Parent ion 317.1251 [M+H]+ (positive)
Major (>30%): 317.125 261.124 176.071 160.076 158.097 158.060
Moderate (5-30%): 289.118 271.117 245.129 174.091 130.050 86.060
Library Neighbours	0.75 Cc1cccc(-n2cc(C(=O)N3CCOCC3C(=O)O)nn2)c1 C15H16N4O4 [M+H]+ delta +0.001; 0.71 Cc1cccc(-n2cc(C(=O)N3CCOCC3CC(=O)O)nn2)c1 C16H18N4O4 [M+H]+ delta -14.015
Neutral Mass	316.1172
Formula	C15H16N4O4
Precursor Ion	C15H17N4O4+
Fragments	130.050 C5H8NO3+, 86.060 C4H8NO+
Groups	carboxylic acid, amide, benzene ring, morpholine
Smiles	Cc1cccc(-n2cc(C(=O)N3CCOC(C(=O)O)C3)nn2)c1
Instrument	Bruker timsTOF Pro 2
Collision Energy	20 eV
Ccs	174.1
